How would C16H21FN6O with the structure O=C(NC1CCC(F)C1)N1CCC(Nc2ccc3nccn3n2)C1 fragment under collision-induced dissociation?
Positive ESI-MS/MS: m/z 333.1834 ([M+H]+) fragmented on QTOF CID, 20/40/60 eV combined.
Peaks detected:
Product m/z | RA | Ion
333.185 | 1.00 | C16H22FN6O+
230.105 | 0.11 | C11H12N5O+
204.126 | 0.64 | 
187.099 | 0.04 | 
176.094 | 0.07 | 
175.099 | 0.07 | 
161.084 | 0.04 | 
135.068 | 0.18 | 
120.057 | 0.10 | 
